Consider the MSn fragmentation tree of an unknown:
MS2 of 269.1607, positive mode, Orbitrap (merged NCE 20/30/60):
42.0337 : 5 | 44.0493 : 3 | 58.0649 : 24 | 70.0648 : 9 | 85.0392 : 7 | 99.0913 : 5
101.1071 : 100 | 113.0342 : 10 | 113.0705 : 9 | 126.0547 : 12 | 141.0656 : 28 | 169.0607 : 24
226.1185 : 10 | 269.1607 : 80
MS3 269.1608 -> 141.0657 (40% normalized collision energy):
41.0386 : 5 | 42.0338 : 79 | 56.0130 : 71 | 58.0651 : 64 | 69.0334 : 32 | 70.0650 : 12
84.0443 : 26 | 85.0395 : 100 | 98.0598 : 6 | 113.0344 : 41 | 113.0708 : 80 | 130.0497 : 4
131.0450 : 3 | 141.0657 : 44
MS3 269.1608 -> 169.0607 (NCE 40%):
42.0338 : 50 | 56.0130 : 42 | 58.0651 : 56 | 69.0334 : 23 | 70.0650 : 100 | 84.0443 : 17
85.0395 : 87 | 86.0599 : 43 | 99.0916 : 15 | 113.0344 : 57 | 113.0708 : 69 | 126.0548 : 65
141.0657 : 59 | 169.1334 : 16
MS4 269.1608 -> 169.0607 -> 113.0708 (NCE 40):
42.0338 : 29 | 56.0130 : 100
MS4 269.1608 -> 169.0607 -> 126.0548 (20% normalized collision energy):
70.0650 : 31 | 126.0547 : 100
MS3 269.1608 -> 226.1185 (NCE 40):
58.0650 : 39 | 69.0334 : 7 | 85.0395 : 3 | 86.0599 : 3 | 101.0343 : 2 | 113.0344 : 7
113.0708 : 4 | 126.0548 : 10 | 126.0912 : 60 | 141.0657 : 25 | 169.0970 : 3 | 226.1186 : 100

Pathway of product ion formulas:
C12H21N4O3+ -(C6H12N2O)-> C6H9N2O2+
C12H21N4O3+ -(C5H12N2)-> C7H9N2O3+ -(C2O2)-> C5H9N2O+
C12H21N4O3+ -(C5H12N2)-> C7H9N2O3+ -(CHNO)-> C6H8NO2+
C12H21N4O3+ -(C2H5N)-> C10H16N3O3+
Which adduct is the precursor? [M+H]+. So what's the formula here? C12H20N4O3. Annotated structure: CN1CCN(C(=O)CCCN2C(=O)CNC2=O)CC1.
